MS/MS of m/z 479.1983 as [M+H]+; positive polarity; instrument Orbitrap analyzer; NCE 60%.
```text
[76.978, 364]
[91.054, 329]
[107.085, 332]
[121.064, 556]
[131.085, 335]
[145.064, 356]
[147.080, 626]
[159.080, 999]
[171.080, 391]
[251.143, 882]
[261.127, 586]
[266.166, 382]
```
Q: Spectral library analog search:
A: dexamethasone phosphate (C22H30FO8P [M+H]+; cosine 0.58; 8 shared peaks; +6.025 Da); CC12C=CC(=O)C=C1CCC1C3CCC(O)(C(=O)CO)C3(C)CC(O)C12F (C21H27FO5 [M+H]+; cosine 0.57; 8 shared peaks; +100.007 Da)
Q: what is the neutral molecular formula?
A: C26H32ClFO5
Q: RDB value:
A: 10
Q: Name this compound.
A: clobetasone butyrate
Q: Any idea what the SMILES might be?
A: CCCC(=O)OC1(C(=O)CCl)C(C)CC2C3CCC4=CC(=O)C=CC4(C)C3(F)C(=O)CC21C
